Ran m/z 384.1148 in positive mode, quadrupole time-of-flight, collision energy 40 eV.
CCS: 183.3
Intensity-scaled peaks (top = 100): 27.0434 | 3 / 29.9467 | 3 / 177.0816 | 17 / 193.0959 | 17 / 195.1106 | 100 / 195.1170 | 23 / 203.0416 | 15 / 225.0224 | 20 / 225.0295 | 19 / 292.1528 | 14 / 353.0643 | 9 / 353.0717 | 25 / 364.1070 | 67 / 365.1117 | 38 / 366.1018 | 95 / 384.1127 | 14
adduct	[M+Na]+
neutral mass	361.1249
precursor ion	C15H18F3N3NaO4+
fragments	366.1018 C15H16F3N3NaO3+, 365.1117 C15H18F2N3NaO4+, 364.1070 C15H17F2N3NaO4+, 353.0717 C14H13F3N2NaO4+, 195.1106 C8H16N2NaO2+
neutral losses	H2O (water) to 366.1018, FH (hydrogen fluoride) to 364.1070, CH5N (methylamine) to 353.0717
formula	C15H18F3N3O4
rdbe	7
groups	amide, methoxy, pyridine, pyrrolidine, trifluoromethyl
smiles	CNC(=O)C1(COC)CCCN1C(=O)c1ccc(C(F)(F)F)c(=O)[nH]1
